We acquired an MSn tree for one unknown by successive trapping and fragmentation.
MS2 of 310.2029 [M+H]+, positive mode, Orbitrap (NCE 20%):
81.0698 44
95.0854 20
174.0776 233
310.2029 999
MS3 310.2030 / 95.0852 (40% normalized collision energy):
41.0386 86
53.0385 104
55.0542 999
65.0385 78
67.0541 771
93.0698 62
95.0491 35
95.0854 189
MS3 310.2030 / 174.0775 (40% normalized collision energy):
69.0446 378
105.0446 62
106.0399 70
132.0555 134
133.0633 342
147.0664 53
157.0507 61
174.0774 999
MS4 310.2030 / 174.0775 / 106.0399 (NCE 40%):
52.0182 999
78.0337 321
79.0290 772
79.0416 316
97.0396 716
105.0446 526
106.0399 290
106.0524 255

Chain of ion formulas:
C18H24N5+, minus C11H13N5 gives C7H11+
C18H24N5+, minus C10H16 gives C8H8N5+, minus C3H4N2 gives C5H4N3+
FORMULA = C18H23N5
SMILES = c1cnc(-c2ccnc(NC3CCC4CCCCC4C3)n2)cn1
